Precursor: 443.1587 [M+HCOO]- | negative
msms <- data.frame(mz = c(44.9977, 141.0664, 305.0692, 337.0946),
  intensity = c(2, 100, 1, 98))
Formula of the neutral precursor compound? C19H27ClN2O5. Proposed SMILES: C(C)(C)OC(=O)NC(C(=O)NC(CC(=O)OC)c1ccc(Cl)cc1)C(C)C. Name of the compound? (S,S)-Valifenalate. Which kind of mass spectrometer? Orbitrap ID-X. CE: 20% (normalized).
